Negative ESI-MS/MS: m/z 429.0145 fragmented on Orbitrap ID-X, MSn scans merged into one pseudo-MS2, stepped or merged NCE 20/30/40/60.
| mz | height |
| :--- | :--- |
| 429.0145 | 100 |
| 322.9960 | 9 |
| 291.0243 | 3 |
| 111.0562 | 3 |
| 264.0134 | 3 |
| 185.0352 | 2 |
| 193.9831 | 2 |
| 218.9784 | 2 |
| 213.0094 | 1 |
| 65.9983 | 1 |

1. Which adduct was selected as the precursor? [M-H]-
2. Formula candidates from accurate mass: C10H20Cl2N2O10S (+0.5 ppm), C14H10F3N6O3PS (-1.6 ppm), C17H13ClF6O2S (-2.6 ppm), C17H14Cl2F2N4OS (-3.6 ppm); 171 CHNOPSFCl formulas within 5 ppm
3. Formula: C17H14Cl2F2N4OS
4. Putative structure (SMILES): CC(C)C(=O)Nc1ncc(-c2cc(C(F)F)nn2-c2c(Cl)cccc2Cl)s1
5. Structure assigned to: BMS-5
